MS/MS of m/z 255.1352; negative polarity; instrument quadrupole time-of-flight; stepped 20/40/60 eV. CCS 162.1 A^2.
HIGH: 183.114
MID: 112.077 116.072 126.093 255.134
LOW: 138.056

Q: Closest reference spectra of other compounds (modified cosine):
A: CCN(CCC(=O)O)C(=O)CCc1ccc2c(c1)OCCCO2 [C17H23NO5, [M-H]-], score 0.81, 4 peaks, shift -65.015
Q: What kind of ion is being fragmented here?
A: [M-H]-
Q: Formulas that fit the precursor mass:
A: C12H20N2O4 (+0.7 ppm), C9H21FN2O5 (-3.8 ppm), C7H21ClN6O2 (+4.0 ppm), C15H19F3 (-5.5 ppm), C12H20F4O (-10.0 ppm); 11 CHNOPSFCl formulas within 10 ppm
Q: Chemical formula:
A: C12H20N2O4
Q: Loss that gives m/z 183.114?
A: C3H4O2
Q: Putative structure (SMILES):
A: CCN(CCC(=O)O)C(=O)C1CCN(C)C(=O)C1
Q: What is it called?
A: 3-[N-ethyl-1-(1-methyl-2-oxopiperidin-4-yl)formamido]propanoic acid
